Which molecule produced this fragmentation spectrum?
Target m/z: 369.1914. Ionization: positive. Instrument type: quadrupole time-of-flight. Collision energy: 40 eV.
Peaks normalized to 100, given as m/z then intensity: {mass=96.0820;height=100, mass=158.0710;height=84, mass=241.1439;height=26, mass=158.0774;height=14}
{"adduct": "[M+Na]+", "neutral_mass": "346.2005", "precursor_ion": "C18H26N4NaO3+", "fragments": "241.1439 C14H17N4+, 158.0710 C9H8N3+, 96.0820 C6H10N+", "formula": "C18H26N4O3", "rdbe": "8", "groups": "amide, tertiary amine, pyridine, piperidine", "smiles": "NC(=O)c1cccc(C(=O)NCC2CCN(C3CCOCC3)CC2)n1"}
